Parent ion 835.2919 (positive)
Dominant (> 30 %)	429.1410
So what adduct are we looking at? [2M+Na]+
Neutral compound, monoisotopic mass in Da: 406.1504
What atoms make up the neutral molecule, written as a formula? C21H21F3N2O3
Instrument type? Bruker timsTOF Pro 2
Collision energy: 60 eV
Collision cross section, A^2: 269.5
